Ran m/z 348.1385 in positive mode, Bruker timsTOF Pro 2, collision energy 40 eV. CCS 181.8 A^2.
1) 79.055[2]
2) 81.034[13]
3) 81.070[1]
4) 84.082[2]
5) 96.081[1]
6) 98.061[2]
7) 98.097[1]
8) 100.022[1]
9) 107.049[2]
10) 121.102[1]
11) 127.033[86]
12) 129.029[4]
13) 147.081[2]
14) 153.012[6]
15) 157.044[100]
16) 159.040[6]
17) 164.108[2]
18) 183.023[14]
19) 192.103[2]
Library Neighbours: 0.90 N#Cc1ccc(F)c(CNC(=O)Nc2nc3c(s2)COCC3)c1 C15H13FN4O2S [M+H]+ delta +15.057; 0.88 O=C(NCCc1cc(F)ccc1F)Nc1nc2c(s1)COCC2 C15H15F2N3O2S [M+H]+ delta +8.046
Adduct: [M+H]+
Candidate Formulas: C12H24F3N3OS2 (-0.2 ppm), C15H15F2N7O (+1.8 ppm), C17H21N3O3S (+2.5 ppm), C16H26ClNO3S (-2.8 ppm), C12H21F4N3O2S (+6.2 ppm); 73 CHNOPSFCl formulas within 10 ppm
Formula: C17H21N3O3S
Rdbe: 9
Smiles: O=C(Nc1nc2c(s1)COCC2)N1CCCCCC1c1ccco1
